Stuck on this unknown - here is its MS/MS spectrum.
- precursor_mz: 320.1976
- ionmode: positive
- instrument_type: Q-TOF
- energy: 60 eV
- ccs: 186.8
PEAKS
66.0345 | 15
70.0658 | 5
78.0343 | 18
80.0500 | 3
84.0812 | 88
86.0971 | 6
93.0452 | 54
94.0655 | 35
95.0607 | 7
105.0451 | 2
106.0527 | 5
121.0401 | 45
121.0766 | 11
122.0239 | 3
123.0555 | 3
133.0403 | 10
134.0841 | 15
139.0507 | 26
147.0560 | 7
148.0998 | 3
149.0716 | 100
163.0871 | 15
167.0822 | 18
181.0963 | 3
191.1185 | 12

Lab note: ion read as [M+H]+, so M = 320.1976 - 1.0073 = 319.1903 Da.
17 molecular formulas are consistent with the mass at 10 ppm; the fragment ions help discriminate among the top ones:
C10H25N9OS +0.1 ppm, 57%
C17H25N3O3 +2.3 ppm, 99%
C11H26N7O2P +5.5 ppm, 62%
C10H22FN9O2 +7.1 ppm, 64%
C12H23F2N7O -9.1 ppm, 53%
Chosen: C17H25N3O3. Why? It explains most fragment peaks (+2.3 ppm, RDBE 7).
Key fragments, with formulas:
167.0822 C8H11N2O2+, loss of C9H15NO
149.0716 C8H9N2O+, loss of C9H17NO2
94.0655 C6H8N+, loss of C11H18N2O3
84.0812 C5H10N+, loss of C12H16N2O3
78.0343 C5H4N+, loss of C12H22N2O3
These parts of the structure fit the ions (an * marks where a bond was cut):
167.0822 *OC(=O)c1ccc(N(*)CC)nc1
149.0716 *C(=O)c1ccc(N(*)CC)nc1
84.0812 *N(CC)CCC
78.0343 *c1ccc(*)nc1
Hence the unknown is CCCN(CC)c1ccc(C(=O)OCC(=O)N2CCCC2)cn1, corresponding to C17H25N3O3.
